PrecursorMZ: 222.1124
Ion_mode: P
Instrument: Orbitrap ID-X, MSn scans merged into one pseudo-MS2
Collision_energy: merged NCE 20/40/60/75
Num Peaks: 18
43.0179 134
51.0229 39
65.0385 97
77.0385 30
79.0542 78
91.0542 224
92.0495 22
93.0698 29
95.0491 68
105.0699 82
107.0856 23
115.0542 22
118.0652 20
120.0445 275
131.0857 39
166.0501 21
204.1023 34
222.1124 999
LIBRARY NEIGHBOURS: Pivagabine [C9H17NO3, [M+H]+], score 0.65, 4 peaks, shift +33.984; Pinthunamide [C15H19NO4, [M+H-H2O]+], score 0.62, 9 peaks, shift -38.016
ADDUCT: [M+H]+
NEUTRAL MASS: 221.1052
FORMULA: C12H15NO3
FRAGMENTS: 204.1023 C12H14NO2+; 120.0445 C7H6NO+
SMILES: CC1(C)CCc2[nH]c(=O)c(C(=O)O)cc2C1
